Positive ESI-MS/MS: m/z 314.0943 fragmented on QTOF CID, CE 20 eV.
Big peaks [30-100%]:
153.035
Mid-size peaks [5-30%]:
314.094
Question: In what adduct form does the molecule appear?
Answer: [M+H]+
Question: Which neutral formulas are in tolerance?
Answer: C16H12FN3O3 (+2.4 ppm), C13H16ClF4NO (+4.4 ppm), C9H9F2N9O2 (+7.3 ppm); 55 CHNOPSFCl formulas within 10 ppm
Question: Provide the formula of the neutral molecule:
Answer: C16H12FN3O3
Question: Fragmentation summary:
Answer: 153.035 C8H6FO2+
Question: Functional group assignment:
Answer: amide, methoxy, benzene ring, aryl fluoride
Question: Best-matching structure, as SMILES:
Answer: c1cc(NC(=O)c2cc(F)ccc2OC)cc(-c2nnco2)c1
